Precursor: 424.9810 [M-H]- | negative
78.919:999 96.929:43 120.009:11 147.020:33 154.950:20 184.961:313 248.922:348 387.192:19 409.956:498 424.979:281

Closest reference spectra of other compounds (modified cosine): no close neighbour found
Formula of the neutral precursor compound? C16H15BrN2O5S
Major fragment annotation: 409.956 C15H11BrN2O5S-, 248.922 C7H6BrO3S-, 184.961 C7H6BrO-, 78.919 Br-
To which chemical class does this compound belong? Benzenoids > Benzene and substituted derivatives > Sulfanilides
Deduced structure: COc1cc2onc(C)c2cc1NS(=O)(=O)c1cc(Br)ccc1OC
MS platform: Orbitrap ID-X, MSn scans merged into one pseudo-MS2
CE: stepped or merged NCE 20/30/40/60
